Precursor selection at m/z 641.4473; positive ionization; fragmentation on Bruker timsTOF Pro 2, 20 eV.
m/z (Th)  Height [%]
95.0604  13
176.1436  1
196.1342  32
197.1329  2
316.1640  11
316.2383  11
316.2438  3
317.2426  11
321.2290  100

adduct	[2M+H]+
formula	C17H28N4O2
groups	amide, pyrrolidine, pyrazole
name	1-(3,3-dimethylbutanoyl)-N-methyl-N-[(1-methyl-1H-pyrazol-4-yl)methyl]pyrrolidine-2-carboxamide
smiles	CN(Cc1cnn(C)c1)C(=O)C1CCCN1C(=O)CC(C)(C)C
